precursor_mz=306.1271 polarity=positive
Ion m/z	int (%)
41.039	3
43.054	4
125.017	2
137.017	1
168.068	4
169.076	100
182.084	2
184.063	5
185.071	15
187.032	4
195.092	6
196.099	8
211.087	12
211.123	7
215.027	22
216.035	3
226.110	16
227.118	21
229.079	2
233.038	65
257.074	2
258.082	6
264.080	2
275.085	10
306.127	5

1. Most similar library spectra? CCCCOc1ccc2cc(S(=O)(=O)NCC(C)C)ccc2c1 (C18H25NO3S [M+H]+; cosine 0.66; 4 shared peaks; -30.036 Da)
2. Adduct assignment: [M+H]+
3. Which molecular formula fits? C15H19N3O2S
4. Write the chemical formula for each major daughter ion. 275.085 C14H15N2O2S+, 258.082 C14H14N2OS+, 233.038 C11H9N2O2S+, 215.027 C11H7N2OS+, 211.123 C14H15N2+, 196.099 C13H12N2+, 195.092 C13H11N2+, 169.076 C11H9N2+
5. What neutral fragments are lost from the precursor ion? CH5N (methylamine) to 275.085
6. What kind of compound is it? Pyridines and derivatives / Pyridinesulfonamides
7. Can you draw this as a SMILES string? CNS(=O)(=O)c1cccnc1Nc1cccc(C(C)C)c1
8. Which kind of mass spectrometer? Orbitrap ID-X
9. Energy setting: NCE 45%
